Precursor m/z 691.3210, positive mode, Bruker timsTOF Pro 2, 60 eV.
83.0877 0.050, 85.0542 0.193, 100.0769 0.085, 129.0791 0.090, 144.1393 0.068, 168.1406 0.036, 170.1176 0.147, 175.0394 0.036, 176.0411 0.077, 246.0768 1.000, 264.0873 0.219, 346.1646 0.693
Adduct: [2M+H]+
Neutral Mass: 345.1576
Formula: C19H23NO5
Fragments: 346.1646 C19H24NO5+, 264.0873 C13H14NO5+, 246.0768 C13H12NO4+, 170.1176 C9H16NO2+, 85.0542 C4H7NO+
Diagnostic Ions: 100.0769 = methylene-morpholinium
Smiles: CC(C)CC1COCCN1C(=O)COc1ccc2ccc(=O)oc2c1
Name: 7-{2-[3-(2-methylpropyl)morpholin-4-yl]-2-oxoethoxy}-2H-chromen-2-one
